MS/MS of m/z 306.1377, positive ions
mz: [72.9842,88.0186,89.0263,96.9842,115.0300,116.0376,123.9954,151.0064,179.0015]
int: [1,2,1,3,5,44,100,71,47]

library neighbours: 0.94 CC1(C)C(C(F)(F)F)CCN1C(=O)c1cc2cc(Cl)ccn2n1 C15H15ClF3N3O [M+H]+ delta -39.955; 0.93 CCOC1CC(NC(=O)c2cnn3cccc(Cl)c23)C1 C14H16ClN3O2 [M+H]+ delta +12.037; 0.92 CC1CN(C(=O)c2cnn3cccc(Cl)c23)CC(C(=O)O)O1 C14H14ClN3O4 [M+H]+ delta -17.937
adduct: [M+H]+
candidate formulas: C9H19F4N5S (+2.3 ppm), C13H23NO5S (+2.4 ppm), C16H20ClN3O (+3.1 ppm), C10H22ClF2N3O3 (-4.4 ppm), C11H20FN5O2S (-5.7 ppm); 29 CHNOPSFCl formulas within 10 ppm
formula: C16H20ClN3O
rdbe: 8
smiles: CCCC1(CNC(=O)c2cc3cc(Cl)ccn3n2)CCC1
name: 5-chloro-N-[(1-propylcyclobutyl)methyl]pyrazolo[1,5-a]pyridine-2-carboxamide
instrument: Bruker timsTOF Pro 2
collision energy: 60 eV
